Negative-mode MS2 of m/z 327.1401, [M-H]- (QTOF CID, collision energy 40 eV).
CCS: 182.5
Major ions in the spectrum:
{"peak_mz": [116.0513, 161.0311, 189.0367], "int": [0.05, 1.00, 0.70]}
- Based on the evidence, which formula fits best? C16H20N6S
- Structure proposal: CCCn1c(C)nnc1CSc1nnc(-c2ccc(C)cc2)[nH]1
